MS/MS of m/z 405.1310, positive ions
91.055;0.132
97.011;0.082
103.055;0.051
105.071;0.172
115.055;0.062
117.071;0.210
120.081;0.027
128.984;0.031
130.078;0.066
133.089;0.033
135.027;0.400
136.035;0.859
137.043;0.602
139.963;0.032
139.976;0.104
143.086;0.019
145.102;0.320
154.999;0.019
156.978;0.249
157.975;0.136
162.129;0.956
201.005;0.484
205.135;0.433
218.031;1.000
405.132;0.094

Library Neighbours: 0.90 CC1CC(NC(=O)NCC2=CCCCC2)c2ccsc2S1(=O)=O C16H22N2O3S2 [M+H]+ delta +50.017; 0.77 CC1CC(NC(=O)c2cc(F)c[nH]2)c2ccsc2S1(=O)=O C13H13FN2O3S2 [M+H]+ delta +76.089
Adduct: [M+H]+
Formula: C20H24N2O3S2
Smiles: Cc1ccccc1C1(CNC(=O)NC2CC(C)S(=O)(=O)c3sccc32)CC1
Instrument: Bruker timsTOF Pro 2
Collision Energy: 20/40/60 eV combined
Ccs: 188.1
